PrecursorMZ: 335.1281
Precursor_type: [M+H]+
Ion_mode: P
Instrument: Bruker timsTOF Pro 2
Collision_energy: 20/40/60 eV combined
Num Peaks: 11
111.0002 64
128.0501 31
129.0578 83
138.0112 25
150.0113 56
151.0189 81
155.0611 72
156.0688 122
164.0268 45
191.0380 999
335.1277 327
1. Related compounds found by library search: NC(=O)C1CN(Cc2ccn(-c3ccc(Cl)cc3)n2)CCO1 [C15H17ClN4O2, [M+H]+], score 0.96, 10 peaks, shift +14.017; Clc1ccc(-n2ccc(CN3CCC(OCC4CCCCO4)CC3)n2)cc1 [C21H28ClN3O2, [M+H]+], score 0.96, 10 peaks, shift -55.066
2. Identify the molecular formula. C16H19ClN4O2
3. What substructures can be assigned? amide, tertiary amine, benzene ring, morpholine, pyrazole, aryl chloride
4. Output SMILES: CNC(=O)C1CN(Cc2ccn(-c3ccc(Cl)cc3)n2)CCO1
5. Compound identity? 4-{[1-(4-chlorophenyl)-1H-pyrazol-3-yl]methyl}-N-methylmorpholine-2-carboxamide
